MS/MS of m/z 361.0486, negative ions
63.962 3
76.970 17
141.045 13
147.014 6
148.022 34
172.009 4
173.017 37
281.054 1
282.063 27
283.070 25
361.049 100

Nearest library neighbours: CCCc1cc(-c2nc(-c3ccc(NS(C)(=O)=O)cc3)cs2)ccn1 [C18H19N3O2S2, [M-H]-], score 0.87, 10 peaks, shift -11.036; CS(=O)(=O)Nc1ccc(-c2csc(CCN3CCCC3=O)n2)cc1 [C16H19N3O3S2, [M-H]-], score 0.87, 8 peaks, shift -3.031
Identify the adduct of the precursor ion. [M-H]-
Possible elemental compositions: C17H15FN2O2S2 (-0.1 ppm), C10H12F5N4O3P (-2.3 ppm), C16H14N2O6S (-3.8 ppm), C13H16Cl2F4N2O (-4.7 ppm); 79 CHNOPSFCl formulas within 5 ppm
Deduce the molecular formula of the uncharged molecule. C17H15FN2O2S2
What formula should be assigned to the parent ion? C17H14FN2O2S2-
Q: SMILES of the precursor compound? CS(=O)(=O)Nc1ccc(-c2csc(Cc3ccc(F)cc3)n2)cc1
MS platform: Orbitrap ID-X
Collision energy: stepped or merged NCE 20/45/60
